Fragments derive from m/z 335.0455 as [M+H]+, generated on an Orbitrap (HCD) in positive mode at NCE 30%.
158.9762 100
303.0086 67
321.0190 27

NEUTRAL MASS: 334.0388
FORMULA: C15H12Cl2N4O
FRAGMENTS: 303.0086 C15H9Cl2N2O+; 158.9762 C7H5Cl2+
CLASS: Benzopyrazoles / Indazoles
SMILES: NNC(=O)c1nn(Cc2ccc(Cl)cc2Cl)c2ccccc12
NAME: Adjudin
